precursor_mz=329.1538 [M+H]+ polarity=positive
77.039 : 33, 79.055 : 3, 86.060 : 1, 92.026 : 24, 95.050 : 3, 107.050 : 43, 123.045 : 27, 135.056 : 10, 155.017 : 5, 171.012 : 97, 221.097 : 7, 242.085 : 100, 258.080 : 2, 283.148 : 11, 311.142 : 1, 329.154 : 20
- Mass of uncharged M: 328.1457
- Formula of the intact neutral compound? C15H24N2O4S
- Determine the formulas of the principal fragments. 242.085 C11H16NO3S+; 171.012 C7H7O3S+; 107.050 C7H7O+
- Which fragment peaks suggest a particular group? 77.039 = phenyl
- Deduced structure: CC(C)C(NS(=O)(=O)c1ccc(OC)cc1)C(=O)N(C)CC
- MS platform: Bruker timsTOF Pro 2
- Energy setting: 20/40/60 eV combined
- Collision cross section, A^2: 174.9
